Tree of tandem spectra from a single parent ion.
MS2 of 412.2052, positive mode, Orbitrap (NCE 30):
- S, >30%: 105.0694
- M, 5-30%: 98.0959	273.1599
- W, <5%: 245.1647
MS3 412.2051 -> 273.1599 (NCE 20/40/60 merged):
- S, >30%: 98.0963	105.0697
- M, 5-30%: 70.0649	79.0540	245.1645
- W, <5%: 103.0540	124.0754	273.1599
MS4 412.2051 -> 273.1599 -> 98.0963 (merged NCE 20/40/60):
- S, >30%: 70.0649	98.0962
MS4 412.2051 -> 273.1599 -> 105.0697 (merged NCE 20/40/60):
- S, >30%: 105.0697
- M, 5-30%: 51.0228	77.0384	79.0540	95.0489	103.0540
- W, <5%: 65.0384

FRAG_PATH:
C23H30N3O2S+ -(C7H9NS)-> C16H21N2O2+ -(C10H9NO2)-> C6H12N+
C23H30N3O2S+ -(C7H9NS)-> C16H21N2O2+ -(C8H12N2O2)-> C8H9+
adduct: [M+H]+
formula: C23H29N3O2S
name: 3-METHYL-N3-[(4-METHYLPHENYL)METHYL]-N1-[3-(METHYLSULFANYL)PHENYL]PIPERIDINE-1,3-DICARBOXAMIDE
smiles: CSc1cccc(NC(=O)N2CCCC(C)(C(=O)NCc3ccc(C)cc3)C2)c1
